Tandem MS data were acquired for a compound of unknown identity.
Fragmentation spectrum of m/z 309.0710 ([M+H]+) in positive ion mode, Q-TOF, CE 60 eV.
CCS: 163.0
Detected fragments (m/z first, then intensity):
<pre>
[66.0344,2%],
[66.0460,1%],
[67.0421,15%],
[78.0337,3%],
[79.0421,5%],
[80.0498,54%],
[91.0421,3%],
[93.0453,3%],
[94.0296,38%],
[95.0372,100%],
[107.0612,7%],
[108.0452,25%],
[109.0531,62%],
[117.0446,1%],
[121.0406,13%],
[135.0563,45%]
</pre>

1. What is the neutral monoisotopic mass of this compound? 308.0631
2. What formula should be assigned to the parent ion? C14H14FN2O3S+
3. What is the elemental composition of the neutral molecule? C14H13FN2O3S
4. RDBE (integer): 9
5. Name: 1-(5-fluoro-2-methylbenzenesulfonyl)-1H,2H,3H-pyrido[2,3-b][1,4]oxazine
6. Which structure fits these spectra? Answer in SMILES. Cc1ccc(F)cc1S(=O)(=O)N1CCOc2ncccc21
